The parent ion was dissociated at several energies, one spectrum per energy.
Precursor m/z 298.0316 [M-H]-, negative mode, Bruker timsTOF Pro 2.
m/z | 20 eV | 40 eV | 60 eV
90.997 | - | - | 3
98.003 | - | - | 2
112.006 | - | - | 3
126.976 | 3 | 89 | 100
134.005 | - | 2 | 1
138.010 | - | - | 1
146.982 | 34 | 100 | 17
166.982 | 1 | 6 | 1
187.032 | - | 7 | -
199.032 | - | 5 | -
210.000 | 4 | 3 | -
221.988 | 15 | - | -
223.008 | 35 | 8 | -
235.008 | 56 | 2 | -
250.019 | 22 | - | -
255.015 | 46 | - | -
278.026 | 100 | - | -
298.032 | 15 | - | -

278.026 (C11H6ClFN5O-) rules the low-energy spectrum, and 126.976 (C6HClF-) rules the high-energy one.
1. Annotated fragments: 278.026 C11H6ClFN5O-; 146.982 C6H2ClF2-; 126.976 C6HClF-
2. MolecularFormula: C11H8ClF2N5O
3. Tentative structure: O=C(NC1(c2nnn[nH]2)CC1)c1cc(F)c(Cl)cc1F
